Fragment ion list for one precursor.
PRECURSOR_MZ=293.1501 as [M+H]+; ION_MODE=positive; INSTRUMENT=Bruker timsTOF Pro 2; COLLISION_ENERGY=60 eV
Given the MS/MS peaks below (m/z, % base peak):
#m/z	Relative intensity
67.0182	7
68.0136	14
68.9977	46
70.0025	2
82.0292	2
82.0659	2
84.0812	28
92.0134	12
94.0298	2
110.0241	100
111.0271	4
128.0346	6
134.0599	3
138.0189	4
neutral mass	292.1423
precursor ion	C15H21N2O4+
fragments	138.0189 C6H4NO3+, 134.0599 C8H8NO+, 110.0241 C5H4NO2+, 92.0134 C5H2NO+, 84.0812 C5H10N+, 68.0136 C3H2NO+, 67.0182 C4H3O+
diagnostic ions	84.0812 = tetrahydropyridinium (piperidine type)
formula	C15H20N2O4
rdbe	7
groups	amide, pyridine, piperidine
smiles	C1CC1COC1CCCN(C(=O)c2cc(O)cc(O)n2)C1
